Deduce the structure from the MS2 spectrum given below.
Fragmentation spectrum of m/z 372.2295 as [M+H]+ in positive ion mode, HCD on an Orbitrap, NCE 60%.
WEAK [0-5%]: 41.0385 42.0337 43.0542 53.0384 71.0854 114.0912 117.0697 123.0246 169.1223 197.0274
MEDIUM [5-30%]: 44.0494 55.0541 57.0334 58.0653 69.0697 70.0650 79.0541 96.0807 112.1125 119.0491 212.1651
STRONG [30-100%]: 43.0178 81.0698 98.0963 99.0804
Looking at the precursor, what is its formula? C21H30N3O3+
Fragment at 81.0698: C6H9+
What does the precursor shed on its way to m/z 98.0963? C15H18N2O3
Elemental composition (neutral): C21H29N3O3
Q: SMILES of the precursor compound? Cc1ccc(-c2nnc(CN3CCC(OCC4CCCCO4)CC3)o2)cc1
